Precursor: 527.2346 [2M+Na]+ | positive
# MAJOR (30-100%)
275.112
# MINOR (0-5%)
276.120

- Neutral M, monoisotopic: 252.1222
- Empirical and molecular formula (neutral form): C11H16N4O3
- Instrument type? Bruker timsTOF Pro 2
- Which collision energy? stepped 20/40/60 eV
- CCS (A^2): 243.1
